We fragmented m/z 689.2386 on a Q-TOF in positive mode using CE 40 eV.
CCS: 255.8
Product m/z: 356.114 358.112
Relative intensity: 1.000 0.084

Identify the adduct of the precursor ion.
[2M+Na]+
So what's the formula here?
C17H20ClN3O2
